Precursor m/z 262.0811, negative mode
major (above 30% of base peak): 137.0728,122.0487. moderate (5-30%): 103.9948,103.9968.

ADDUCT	[M-H]-
FORMULA	C10H12F3N3O2
FRAGMENTS	122.0487 C6H6N2O-; 103.9948 C3F2NO-
SMILES	C(=O)(NCC(F)(F)F)Nc1cc(C)cnc1OC
INSTRUMENT	Bruker timsTOF Pro 2
COLLISION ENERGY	20 eV
CCS	157.4
